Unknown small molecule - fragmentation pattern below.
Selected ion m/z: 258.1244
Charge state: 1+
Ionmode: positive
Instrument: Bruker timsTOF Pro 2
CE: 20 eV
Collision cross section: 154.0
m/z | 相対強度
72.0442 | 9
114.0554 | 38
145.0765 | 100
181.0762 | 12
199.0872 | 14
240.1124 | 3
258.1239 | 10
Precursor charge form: [M+H]+. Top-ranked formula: C14H15N3O2. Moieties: amide; benzene ring; pyridine. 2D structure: CC(=O)NCCC(=O)Nc1cccc2cccnc12.
